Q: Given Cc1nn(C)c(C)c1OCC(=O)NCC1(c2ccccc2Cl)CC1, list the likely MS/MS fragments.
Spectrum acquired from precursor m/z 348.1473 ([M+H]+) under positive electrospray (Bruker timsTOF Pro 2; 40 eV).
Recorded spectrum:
# M/Z Abundance annotation
165.0472 50 C10H10Cl+
143.0861 11
139.0875 29 C7H11N2O+
137.0162 39 C8H6Cl+
130.0784 100 C10H10+
129.0707 72 C10H9+
128.0627 11 C10H8+
127.0875 94 C6H11N2O+
125.0719 70 C6H9N2O+
125.0161 25 C7H6Cl+
109.0768 25 C6H9N2+
98.0609 9 C5H8NO+
97.0768 12 C5H9N2+
72.0810 18 C4H10N+
